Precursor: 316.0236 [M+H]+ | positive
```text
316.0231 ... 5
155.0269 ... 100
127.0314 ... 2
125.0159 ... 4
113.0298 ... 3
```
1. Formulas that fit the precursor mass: C13H6ClN5O3 (+1.3 ppm), C13H14ClNO2S2 (+2.8 ppm), C8H6ClF4N5O2 (+5.4 ppm), C16H4F3NO3 (+6.3 ppm); 77 CHNOPSFCl formulas within 10 ppm
2. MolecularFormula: C13H14ClNO2S2
3. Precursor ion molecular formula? C13H15ClNO2S2+
4. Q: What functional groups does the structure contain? methoxy, benzene ring, thiazole, aryl chloride
5. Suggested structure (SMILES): COc1ccc(Cl)cc1CS(=O)Cc1csc(C)n1
6. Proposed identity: 4-{[(5-chloro-2-methoxyphenyl)methanesulfinyl]methyl}-2-methyl-1,3-thiazole
7. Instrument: Bruker timsTOF Pro 2
8. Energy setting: 20 eV
9. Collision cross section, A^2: 159.0
